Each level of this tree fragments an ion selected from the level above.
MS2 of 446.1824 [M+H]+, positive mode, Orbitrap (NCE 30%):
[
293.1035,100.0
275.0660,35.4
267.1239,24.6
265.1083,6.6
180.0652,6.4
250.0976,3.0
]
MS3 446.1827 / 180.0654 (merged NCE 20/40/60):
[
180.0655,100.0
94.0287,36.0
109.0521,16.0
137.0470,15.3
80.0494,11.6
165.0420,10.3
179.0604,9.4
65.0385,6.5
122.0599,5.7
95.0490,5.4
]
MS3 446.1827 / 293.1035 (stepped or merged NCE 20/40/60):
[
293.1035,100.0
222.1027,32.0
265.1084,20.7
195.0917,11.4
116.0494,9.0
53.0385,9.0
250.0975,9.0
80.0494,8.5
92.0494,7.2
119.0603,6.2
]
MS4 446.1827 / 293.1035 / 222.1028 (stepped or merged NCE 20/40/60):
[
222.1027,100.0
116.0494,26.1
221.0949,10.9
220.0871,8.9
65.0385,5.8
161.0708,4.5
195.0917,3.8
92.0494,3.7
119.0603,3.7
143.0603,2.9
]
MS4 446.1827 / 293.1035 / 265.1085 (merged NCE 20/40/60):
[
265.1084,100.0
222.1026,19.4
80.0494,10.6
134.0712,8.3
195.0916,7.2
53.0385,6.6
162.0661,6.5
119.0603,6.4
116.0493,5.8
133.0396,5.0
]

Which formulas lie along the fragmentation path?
C24H24N5O4+, minus C15H14N4O gives C9H10NO3+
C24H24N5O4+, minus C8H11NO2 gives C16H13N4O2+, minus C2HNO2 gives C14H12N3+
C24H24N5O4+, minus C8H11NO2 gives C16H13N4O2+, minus CO gives C15H13N4O+
FORMULA: C24H23N5O4
SMILES: COc1cc(NC(=O)N2CCc3c(nc4cc(-c5ccccc5)[nH]n4c3=O)C2)cc(OC)c1
